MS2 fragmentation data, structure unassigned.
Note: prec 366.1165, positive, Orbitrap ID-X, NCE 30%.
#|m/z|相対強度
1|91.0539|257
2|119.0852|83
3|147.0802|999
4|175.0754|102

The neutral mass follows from [M+H-H2O]+ as 366.1165 + 17.0033 = 383.1198 Da.
The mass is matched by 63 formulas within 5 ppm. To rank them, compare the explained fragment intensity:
C14H21N7O2S2 -0.1 ppm, 100%
C21H21NO4S +1.7 ppm, 100%
C13H17N7O7 +2.2 ppm, 100%
C21H21NO4S and C13H17N7O7 tie on the fragments. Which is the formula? C21H21NO4S (+1.7 ppm, RDBE 12).
Can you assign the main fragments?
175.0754 C11H11O2+, loss of C10H9NOS
147.0802 C10H11O+, loss of C11H9NO2S
119.0852 C9H11+, loss of C12H9NO3S
91.0539 C7H7+, loss of C14H13NO3S
Explained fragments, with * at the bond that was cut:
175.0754 *C(=O)C1(c2ccccc2OC)CC1
147.0802 *C1(c2ccccc2OC)CC1
119.0852 *c1ccccc1C1(*)CC1
Record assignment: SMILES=COc1ccccc1C1(C(=O)NCC(O)(c2ccsc2)c2ccco2)CC1; formula=C21H21NO4S
